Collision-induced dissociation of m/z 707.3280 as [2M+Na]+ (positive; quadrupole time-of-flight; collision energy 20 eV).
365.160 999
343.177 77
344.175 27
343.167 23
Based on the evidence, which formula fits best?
C18H22N4O3
